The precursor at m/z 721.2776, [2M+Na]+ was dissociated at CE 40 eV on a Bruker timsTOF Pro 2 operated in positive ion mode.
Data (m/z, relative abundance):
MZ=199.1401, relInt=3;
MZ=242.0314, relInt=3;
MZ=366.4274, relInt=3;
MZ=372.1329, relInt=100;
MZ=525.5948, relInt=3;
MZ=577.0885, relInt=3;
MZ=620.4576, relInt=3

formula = C20H19N3O3
